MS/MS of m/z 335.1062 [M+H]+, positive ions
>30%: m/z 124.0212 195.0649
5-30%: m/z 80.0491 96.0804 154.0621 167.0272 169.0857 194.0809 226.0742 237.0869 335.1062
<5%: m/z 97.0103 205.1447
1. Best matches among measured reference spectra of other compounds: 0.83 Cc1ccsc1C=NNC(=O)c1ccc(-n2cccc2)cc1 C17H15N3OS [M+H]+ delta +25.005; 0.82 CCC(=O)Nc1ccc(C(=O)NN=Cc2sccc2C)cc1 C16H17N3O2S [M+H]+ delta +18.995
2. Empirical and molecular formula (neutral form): C16H18N2O4S
3. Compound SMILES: COc1cc(C(=O)NN=Cc2ccsc2C)cc(OC)c1OC
4. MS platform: Orbitrap ID-X
5. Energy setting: NCE 30%
